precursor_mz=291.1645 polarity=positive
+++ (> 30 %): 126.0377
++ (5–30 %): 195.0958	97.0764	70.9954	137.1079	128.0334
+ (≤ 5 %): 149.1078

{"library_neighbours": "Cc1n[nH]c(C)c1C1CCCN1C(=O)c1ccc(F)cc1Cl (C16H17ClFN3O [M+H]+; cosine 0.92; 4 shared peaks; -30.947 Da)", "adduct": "[M+H]+", "formula": "C15H22N4S", "fragments": "195.0958 C10H15N2S+, 149.1078 C9H13N2+, 137.1079 C8H13N2+, 126.0377 C6H8NS+, 97.0764 C5H9N2+", "groups": "tertiary amine; pyrrolidine; imidazole; thiazole", "smiles": "[nH]1c(C2CCCN2Cc2csc(CC)n2)nc(C)c1C", "instrument": "Bruker timsTOF Pro 2", "collision_energy": "40 eV", "ccs": "167.3"}
